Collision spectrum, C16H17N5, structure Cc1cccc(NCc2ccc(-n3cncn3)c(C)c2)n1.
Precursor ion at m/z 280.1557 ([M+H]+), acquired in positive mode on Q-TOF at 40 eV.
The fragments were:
dominant (over 30%) at m/z 118.0658 [C8H8N+].
intermediate (5 to 30%) at m/z 91.0548 [C7H7+], 117.0582 [C8H7N+], 145.0769, 172.0877 [C10H10N3+].
minor (up to 5%) at m/z 116.0502 [C8H6N+].
CCS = 166.8
